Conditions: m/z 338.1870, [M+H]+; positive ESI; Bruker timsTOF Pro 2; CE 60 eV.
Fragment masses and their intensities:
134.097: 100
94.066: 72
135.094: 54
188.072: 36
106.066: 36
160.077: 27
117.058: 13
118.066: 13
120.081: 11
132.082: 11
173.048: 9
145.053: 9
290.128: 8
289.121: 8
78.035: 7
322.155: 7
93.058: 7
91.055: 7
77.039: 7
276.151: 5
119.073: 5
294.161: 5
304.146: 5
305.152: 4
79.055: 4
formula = C20H23N3O2
smiles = CC(C)(NC(=O)c1ccc2c(c1)C(C)(C)C(=O)N2)c1ccc(C)nc1
